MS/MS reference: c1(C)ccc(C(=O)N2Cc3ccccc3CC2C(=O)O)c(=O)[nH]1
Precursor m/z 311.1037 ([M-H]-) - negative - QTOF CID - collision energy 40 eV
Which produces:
103.054  3
105.070  10
107.037  4
108.045  44
130.066  6
132.081  4
136.040  4
176.072  100
231.092  6
247.087  9
249.103  20
267.114  14
